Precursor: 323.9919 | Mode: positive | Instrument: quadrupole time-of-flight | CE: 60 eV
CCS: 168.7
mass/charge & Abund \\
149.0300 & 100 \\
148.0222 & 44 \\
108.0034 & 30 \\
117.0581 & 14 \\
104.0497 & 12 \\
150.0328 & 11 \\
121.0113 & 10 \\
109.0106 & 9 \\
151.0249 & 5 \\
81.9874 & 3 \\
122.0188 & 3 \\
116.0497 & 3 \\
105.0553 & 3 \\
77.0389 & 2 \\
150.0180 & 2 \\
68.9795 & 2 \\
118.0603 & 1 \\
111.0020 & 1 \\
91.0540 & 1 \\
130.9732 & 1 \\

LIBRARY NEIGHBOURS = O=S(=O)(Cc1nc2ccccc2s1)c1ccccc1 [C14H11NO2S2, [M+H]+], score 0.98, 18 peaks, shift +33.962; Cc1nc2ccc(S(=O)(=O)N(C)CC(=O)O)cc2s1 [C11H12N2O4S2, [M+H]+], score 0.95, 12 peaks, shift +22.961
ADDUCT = [M+H]+
CANDIDATE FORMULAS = C14H10ClNO2S2 (+1.5 ppm), C11H3ClFN5O4 (-3.5 ppm), C10H10ClNO7S (-6.3 ppm), C14H2ClF4N3 (-8.4 ppm), C9H8ClF2N5S2 (-9.7 ppm); 82 CHNOPSFCl formulas within 10 ppm
FORMULA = C14H10ClNO2S2
NAME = 2-[(4-chlorobenzenesulfonyl)methyl]-1,3-benzothiazole
SMILES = O=S(=O)(Cc1nc2ccccc2s1)c1ccc(Cl)cc1
